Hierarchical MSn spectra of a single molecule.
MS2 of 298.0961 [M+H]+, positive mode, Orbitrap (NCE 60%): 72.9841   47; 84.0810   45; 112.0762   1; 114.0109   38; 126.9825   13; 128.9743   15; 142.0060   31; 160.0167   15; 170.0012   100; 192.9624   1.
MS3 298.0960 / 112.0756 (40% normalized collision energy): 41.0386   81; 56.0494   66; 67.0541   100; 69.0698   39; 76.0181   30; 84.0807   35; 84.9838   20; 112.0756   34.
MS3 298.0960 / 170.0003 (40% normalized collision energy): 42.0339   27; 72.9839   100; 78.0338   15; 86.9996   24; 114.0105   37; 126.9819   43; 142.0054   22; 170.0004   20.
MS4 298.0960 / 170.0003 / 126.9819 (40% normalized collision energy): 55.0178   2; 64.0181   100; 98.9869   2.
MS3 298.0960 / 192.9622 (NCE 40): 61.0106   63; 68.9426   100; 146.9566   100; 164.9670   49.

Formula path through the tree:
C13H17ClN3O3+, minus C7H7ClN2O2 gives C6H10NO+
C13H17ClN3O3+, minus C6H12N2O gives C7H5ClNO2+, minus C2H3O gives C5H2ClNO+
MolecularFormula: C13H16ClN3O3
Which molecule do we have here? 5-chloro-6-methoxy-N-(2-oxoazepan-3-yl)pyridine-3-carboxamide
What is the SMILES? COc1ncc(C(=O)NC2CCCCNC2=O)cc1Cl
